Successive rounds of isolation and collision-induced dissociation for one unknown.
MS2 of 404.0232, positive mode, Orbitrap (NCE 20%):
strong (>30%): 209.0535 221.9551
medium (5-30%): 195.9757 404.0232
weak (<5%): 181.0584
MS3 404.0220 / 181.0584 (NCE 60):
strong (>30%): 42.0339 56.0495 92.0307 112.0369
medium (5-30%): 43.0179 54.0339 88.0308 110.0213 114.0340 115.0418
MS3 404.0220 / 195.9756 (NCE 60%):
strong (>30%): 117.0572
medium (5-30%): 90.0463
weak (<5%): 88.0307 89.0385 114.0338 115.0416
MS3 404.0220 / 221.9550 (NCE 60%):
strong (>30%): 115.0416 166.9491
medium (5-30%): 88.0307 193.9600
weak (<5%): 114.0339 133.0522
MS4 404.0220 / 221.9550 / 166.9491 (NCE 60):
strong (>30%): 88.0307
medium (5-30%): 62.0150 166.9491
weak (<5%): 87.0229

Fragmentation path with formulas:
C15H14BrF3N3O2+, minus C9H6BrNO gives C6H8F3N2O+
C15H14BrF3N3O2+, minus C7H7F3N2O2 gives C8H7BrN+
C15H14BrF3N3O2+, minus C6H9F3N2O gives C9H5BrNO+, minus C2HNO gives C7H4Br+
1. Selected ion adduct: [M+H]+
2. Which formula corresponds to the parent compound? C15H13BrF3N3O2
3. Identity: 3-bromo-N-[2-oxo-1-(2,2,2-trifluoroethyl)pyrrolidin-3-yl]-1H-indole-2-carboxamide
4. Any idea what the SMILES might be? O=C(NC1CCN(CC(F)(F)F)C1=O)c1[nH]c2ccccc2c1Br
